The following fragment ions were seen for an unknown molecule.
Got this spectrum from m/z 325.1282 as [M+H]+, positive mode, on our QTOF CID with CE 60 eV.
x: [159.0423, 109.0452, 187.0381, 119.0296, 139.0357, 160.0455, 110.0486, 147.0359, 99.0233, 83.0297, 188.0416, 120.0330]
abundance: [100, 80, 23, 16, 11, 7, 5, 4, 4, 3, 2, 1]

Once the [M+H]+ adduct is accounted for, M = 325.1282 - 1.0073 = 324.1209 Da.
Of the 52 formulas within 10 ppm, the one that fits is C15H15F3N4O (+3.5 ppm, RDBE 9).
Sub-formulas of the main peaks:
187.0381 C9H6F3O+, loss of C6H10N4
159.0423 C8H6F3+, loss of C7H10N4O
139.0357 C8H5F2+, loss of C7H11FN4O
119.0296 C8H4F+, loss of C7H12F2N4O
99.0233 C8H3+, loss of C7H13F3N4O
It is N-(5-cyclopropyl-4-methyl-4H-1,2,4-triazol-3-yl)-4-methyl-3-(trifluoromethyl)benzamide, C15H15F3N4O; SMILES string Cc1ccc(C(=O)Nc2nnc(C3CC3)n2C)cc1C(F)(F)F.
